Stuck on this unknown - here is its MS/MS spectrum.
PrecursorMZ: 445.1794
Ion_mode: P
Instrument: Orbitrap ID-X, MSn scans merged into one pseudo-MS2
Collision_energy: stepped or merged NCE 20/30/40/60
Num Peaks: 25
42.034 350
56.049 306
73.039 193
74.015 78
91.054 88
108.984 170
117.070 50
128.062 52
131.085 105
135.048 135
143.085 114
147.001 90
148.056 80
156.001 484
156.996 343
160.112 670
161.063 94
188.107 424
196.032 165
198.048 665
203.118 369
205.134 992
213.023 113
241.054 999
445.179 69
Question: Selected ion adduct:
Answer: [M+H]+
Question: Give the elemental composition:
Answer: C23H26ClFN4O2
Question: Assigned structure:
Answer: NC(=O)C1(c2ccccc2)CCN(C(=O)NC2CCN(c3ccc(Cl)c(F)c3)C2)CC1
